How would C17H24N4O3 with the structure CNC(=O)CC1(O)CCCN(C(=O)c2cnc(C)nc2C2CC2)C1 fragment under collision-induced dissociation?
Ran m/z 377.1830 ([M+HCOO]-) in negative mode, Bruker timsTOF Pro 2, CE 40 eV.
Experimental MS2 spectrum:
intense (30-100%): [258.1256]
moderate (5-30%): [133.0768 159.0564 173.0719 188.0812 240.1140]
faint (0-5%): [124.0397 187.0747 215.0703 217.0981]
CCS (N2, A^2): 186.9
